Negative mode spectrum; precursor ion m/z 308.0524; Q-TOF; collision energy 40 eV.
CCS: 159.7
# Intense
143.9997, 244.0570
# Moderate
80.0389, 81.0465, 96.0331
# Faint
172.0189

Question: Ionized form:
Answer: [M-H]-
Question: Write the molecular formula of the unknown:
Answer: C10H13F2N3O4S
Question: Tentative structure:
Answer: Cc1[nH]ncc1S(=O)(=O)N1CCC(C(=O)O)C(F)(F)C1
